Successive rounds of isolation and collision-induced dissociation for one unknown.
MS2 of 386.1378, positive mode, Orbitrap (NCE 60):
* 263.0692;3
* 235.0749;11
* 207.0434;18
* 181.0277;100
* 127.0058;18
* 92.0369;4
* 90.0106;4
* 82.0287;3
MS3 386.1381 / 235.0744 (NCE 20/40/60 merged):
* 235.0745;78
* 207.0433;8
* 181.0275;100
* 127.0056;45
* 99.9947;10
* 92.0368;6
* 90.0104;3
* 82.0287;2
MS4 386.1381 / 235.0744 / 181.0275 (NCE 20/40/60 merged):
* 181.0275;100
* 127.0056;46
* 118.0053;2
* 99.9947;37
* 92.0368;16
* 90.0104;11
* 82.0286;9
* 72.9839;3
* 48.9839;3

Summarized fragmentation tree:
C19H21ClN5O2+, minus C8H9NO2 gives C11H12ClN4+, minus C4H6 gives C7H6ClN4+
ADDUCT: [M+H]+
FORMULA: C19H20ClN5O2
SMILES: C1CC(C(=O)Nc2cccc(OC)c2)CCN1c1nnc2c(Cl)cccn12
NAME: 1-{8-CHLORO-[1,2,4]TRIAZOLO[4,3-A]PYRIDIN-3-YL}-N-(3-METHOXYPHENYL)PIPERIDINE-4-CARBOXAMIDE
